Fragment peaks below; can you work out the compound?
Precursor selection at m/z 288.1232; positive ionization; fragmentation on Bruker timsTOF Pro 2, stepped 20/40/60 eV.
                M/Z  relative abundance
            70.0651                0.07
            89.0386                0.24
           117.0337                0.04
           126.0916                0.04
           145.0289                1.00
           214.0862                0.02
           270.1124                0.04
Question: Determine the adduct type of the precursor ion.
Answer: [M+H]+
Question: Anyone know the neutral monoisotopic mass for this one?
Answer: 287.1158
Question: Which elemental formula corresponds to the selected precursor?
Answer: C16H18NO4+
Question: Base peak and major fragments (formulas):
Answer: 145.0289 C9H5O2+; 126.0916 C7H12NO+; 117.0337 C8H5O+; 89.0386 C7H5+; 70.0651 C4H8N+
Question: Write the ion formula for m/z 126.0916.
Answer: C7H12NO+
Question: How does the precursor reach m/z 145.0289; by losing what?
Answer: C7H13NO2
Question: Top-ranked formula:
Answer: C16H17NO4
Question: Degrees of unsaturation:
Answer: 9
Question: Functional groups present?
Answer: carboxylic acid; amide; benzene ring; furan
Question: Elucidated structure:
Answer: CC(CN(C(=O)c1coc2ccccc12)C1CC1)C(=O)O
